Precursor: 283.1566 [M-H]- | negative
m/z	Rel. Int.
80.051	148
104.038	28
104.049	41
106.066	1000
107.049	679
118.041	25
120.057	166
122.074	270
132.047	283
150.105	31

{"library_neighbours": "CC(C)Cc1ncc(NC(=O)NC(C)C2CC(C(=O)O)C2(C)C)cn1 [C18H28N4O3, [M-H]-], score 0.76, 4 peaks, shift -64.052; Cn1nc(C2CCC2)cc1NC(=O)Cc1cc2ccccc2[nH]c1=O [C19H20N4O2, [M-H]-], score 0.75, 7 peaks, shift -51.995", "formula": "C16H20N4O", "fragments": "150.105 C8H12N3-; 132.047 C8H6NO-; 122.074 C6H8N3-; 120.057 C6H6N3-; 106.066 C7H8N-; 104.049 C7H6N-; 80.051 C5H6N-", "groups": "amide, pyridine, pyrazole", "smiles": "c1(C)ccc(CC(=O)Nc2cc(C3CCC3)nn2C)cn1", "instrument": "Bruker timsTOF Pro 2", "collision_energy": "60 eV", "ccs": "179.7"}
